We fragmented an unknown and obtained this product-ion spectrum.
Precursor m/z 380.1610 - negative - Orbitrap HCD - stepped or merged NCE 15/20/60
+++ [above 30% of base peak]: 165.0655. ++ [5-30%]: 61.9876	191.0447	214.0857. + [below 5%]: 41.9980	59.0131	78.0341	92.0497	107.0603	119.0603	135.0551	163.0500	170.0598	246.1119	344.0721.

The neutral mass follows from [M-H]- as 380.1610 + 1.0073 = 381.1683 Da.
The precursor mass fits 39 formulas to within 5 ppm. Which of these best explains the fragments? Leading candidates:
C15H24N7O3P +1.2 ppm, 99%
C21H23N3O4 -1.5 ppm, 99%
C14H20FN9O3 +2.5 ppm, 99%
Parsimony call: C21H23N3O4 (-1.5 ppm, RDBE 12) beats C15H24N7O3P, which covers the fragments equally but needs more heteroatom kinds.
Fragment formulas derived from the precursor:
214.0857 C13H12NO2-, loss of C8H10N2O2
165.0655 C8H9N2O2-, loss of C13H13NO2
Each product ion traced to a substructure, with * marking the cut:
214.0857 *c1ccc(C2C(*)OCC(=O)N2C2CC2)cc1
165.0655 *OC(*)C(=O)NCc1ccncc1
Our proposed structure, COc1ccc(C2C(C(=O)NCc3ccncc3)OCC(=O)N2C2CC2)cc1, matches the formula C21H23N3O4.
